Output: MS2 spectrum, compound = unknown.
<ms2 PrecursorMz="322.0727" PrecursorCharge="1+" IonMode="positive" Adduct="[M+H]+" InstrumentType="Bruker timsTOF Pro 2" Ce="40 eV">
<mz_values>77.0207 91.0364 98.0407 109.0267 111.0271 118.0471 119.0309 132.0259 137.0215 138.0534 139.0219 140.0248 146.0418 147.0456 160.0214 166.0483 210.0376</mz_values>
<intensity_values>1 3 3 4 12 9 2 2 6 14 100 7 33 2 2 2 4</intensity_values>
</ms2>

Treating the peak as [M+H]+ leaves a neutral of 322.0727 - 1.0073 = 321.0654 Da.
Note: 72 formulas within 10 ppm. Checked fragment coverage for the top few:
C10H15F4NO4S -1.1 ppm, 99%
C13H14F3NO3S +2.4 ppm, 97%
C14H7F4N5 +5.2 ppm, 98%
Same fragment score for C13H14F3NO3S and C10H15F4NO4S; reported formula C13H14F3NO3S (error +2.4 ppm, RDBE 6).
Formulas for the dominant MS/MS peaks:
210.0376 C7H7F3NO3+, loss of C6H8S
138.0534 C5H7F3N+, loss of C8H8O3S
137.0215 C5H4F3O+, loss of C8H11NO2S
118.0471 C5H6F2N+, loss of C8H9FO3S
109.0267 C4H4F3+, loss of C9H11NO3S
91.0364 C4H5F2+, loss of C9H10FNO3S
Substructure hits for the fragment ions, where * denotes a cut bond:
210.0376 *C(=O)N1CCC(C(=O)O)(C(F)(F)F)C1
138.0534 *N1CCC(*)(C(F)(F)F)C1
The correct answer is 1-(4,5-dimethylthiophene-3-carbonyl)-3-(trifluoromethyl)pyrrolidine-3-carboxylic acid, C13H14F3NO3S, SMILES O=C(c1csc(C)c1C)N1CCC(C(=O)O)(C(F)(F)F)C1.
